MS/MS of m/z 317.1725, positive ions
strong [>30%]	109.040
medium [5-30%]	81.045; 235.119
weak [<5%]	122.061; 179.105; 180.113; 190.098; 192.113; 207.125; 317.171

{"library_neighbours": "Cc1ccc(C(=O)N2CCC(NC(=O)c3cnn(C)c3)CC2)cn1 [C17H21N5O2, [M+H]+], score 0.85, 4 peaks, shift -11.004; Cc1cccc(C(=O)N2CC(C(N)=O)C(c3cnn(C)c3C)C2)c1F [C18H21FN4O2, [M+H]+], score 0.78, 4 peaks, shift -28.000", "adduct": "[M+H]+", "candidate_formulas": "C15H20N6O2 (+1.4 ppm), C14H24F4O3 (-3.0 ppm), C10H20F4N6O (+5.5 ppm), C11H26ClFN4O3 (-8.0 ppm), C16H29O2PS (+8.3 ppm); 31 CHNOPSFCl formulas within 10 ppm", "formula": "C15H20N6O2", "fragments": "235.119 C11H15N4O2+, 109.040 C5H5N2O+, 81.045 C4H5N2+", "groups": "amide, pyrrolidine, imidazole, pyrimidine", "smiles": "CN(C)c1nc(O)cc(C2CCN(C(=O)c3cncn3C)C2)n1", "instrument": "Bruker timsTOF Pro 2", "collision_energy": "40 eV", "ccs": "172.0"}
